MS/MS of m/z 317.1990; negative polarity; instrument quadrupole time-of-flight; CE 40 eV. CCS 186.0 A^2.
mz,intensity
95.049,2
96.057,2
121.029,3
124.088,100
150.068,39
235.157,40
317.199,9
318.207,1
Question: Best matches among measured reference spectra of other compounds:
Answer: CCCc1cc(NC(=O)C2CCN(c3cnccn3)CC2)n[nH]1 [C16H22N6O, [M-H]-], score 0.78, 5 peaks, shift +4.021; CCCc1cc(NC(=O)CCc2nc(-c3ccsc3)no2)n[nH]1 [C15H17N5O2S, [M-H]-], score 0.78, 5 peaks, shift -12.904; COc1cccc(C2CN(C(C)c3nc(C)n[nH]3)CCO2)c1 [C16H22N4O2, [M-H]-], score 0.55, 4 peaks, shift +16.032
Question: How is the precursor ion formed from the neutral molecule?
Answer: [M-H]-
Question: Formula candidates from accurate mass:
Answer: C10H26N10S (0.0 ppm), C17H26N4O2 (+2.2 ppm), C16H31ClN2O2 (-3.5 ppm), C12H24F2N8 (-9.2 ppm); 14 CHNOPSFCl formulas within 10 ppm
Question: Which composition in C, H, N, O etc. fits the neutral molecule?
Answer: C17H26N4O2
Question: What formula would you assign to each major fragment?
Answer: 235.157 C12H19N4O-, 150.068 C7H8N3O-, 124.088 C6H10N3-
Question: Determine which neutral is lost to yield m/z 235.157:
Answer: C5H6O
Question: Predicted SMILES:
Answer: CCCc1cc(NC(=O)C2CCCCN2C(=O)C2CC2C)n[nH]1
